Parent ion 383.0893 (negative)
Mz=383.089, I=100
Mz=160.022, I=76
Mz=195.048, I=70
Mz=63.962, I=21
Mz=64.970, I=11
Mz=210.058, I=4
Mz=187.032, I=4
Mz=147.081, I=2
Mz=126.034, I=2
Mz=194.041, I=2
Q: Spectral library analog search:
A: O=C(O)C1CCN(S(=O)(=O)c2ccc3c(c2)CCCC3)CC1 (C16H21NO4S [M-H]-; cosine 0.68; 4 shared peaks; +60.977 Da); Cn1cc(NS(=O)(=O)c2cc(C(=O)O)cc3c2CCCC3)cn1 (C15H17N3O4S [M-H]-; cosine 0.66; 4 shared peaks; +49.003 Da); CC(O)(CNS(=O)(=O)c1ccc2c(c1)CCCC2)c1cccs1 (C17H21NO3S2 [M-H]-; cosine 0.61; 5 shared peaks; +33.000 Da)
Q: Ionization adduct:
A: [M-H]-
Q: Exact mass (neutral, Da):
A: 384.0966
Q: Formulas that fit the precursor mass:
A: C20H20N2O2S2 (-0.1 ppm), C9H14F6N6O4 (-3.9 ppm), C22H21ClO2S (+3.9 ppm), C19H16F4O4 (-4.9 ppm); 91 CHNOPSFCl formulas within 5 ppm
Q: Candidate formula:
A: C20H20N2O2S2
Q: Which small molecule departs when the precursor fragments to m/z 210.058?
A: C10H7NS
Q: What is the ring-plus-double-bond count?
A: 12
Q: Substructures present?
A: sulfonamide; benzene ring; pyridine; thiophene
Q: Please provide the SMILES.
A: O=S(=O)(NCc1cccnc1-c1cccs1)c1ccc2c(c1)CCCC2
Q: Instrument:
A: Orbitrap ID-X
Q: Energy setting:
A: NCE 20/45/60 merged
